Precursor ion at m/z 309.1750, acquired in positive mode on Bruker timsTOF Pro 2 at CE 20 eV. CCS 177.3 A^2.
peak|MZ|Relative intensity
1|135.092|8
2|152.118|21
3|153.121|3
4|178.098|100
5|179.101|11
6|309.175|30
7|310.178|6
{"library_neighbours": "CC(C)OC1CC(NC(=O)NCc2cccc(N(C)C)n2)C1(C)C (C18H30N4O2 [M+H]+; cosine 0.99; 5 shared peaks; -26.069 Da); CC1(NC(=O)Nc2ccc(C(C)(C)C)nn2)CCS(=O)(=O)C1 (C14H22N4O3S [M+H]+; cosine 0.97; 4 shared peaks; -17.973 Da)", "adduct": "[M+H]+", "candidate_formulas": "C15H30ClO2P (+1.7 ppm), C15H24N4OS (+2.1 ppm), C12H22F2N4O3 (+5.6 ppm), C16H25N2O2P (+7.7 ppm); 22 CHNOPSFCl formulas within 10 ppm", "formula": "C15H24N4OS", "fragments": "178.098 C9H12N3O+; 152.118 C8H14N3+; 135.092 C8H11N2+", "smiles": "CSC1CCC(NC(=O)NCc2cccc(N(C)C)n2)C1"}
